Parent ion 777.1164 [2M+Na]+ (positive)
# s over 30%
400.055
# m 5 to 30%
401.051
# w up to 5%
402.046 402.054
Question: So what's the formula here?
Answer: C17H13F2N3O3S
Question: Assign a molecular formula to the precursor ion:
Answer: C34H26F4N6NaO6S2+
Question: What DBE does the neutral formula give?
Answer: 12
Question: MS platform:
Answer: Bruker timsTOF Pro 2
Question: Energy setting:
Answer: 20 eV
Question: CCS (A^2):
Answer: 255.2
